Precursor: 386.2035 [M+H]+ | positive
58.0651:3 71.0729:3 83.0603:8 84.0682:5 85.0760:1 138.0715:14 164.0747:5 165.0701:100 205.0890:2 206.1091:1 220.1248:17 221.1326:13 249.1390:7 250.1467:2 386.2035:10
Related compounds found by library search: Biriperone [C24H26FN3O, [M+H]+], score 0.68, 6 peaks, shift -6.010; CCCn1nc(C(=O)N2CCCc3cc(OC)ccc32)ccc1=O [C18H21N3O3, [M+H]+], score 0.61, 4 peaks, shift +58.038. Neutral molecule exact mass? 385.1954. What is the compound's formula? C25H24FN3. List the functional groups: tertiary amine; benzene ring; piperazine; aryl fluoride. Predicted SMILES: c1cc(C(C)=NN2CCN(C3c4ccccc4-c4ccccc43)CC2)ccc1F. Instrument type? Orbitrap ID-X. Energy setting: NCE 20.
